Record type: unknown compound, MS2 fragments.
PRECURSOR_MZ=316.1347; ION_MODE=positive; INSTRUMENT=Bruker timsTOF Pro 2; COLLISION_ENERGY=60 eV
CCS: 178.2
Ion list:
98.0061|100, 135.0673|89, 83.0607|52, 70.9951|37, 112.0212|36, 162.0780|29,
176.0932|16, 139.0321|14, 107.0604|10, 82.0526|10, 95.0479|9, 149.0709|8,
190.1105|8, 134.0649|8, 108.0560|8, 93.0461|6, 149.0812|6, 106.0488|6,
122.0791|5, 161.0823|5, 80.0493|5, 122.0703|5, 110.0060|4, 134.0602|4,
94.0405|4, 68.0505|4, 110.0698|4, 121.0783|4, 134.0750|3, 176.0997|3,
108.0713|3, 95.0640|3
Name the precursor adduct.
[M+H]+
Best-matching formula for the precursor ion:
C14H18N7S+
Assign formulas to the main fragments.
176.0932 C8H10N5+; 162.0780 C7H8N5+; 139.0321 C6H7N2S+; 135.0673 C6H7N4+; 112.0212 C5H6NS+; 98.0061 C4H4NS+; 83.0607 C4H7N2+; 82.0526 C4H6N2+
Give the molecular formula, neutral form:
C14H17N7S
Translate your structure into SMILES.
Cc1nnc2ccc(N3CCN(Cc4cscn4)CC3)nn12
